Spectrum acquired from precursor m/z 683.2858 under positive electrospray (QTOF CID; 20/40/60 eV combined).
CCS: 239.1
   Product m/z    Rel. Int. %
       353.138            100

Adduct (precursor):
[2M+Na]+
Proposed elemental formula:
C20H18N4O
Which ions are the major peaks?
353.138 C20H18N4NaO+
